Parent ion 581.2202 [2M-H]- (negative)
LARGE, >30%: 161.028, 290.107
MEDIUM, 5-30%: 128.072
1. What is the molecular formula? C12H21NO5S
2. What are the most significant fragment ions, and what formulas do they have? 290.107 C12H20NO5S-; 161.028 C6H9O3S-; 128.072 C6H10NO2-
3. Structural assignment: CC(C)CS(=O)(=O)CC(=O)N1CCCC(C(=O)O)C1
4. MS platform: Bruker timsTOF Pro 2
5. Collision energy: 40 eV
6. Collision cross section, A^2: 228.5
